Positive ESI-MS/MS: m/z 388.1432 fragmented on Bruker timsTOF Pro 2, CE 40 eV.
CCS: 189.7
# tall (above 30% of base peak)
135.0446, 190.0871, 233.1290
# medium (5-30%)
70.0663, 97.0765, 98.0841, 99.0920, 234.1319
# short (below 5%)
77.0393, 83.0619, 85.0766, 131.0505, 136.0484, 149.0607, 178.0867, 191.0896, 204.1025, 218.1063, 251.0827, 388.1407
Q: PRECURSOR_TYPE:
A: [M+H]+
Q: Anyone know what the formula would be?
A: C20H22ClN3O3
Q: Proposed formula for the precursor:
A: C20H23ClN3O3+
Q: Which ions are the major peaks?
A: 233.1290 C13H17N2O2+, 190.0871 C11H12NO2+, 135.0446 C8H7O2+, 98.0841 C5H10N2+, 70.0663 C4H8N+
Q: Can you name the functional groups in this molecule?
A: carboxylic acid, amide, tertiary amine, benzene ring, piperazine, aryl chloride
Q: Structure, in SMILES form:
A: O=C(CN1CCN(Cc2cccc(C(=O)O)c2)CC1)Nc1ccccc1Cl
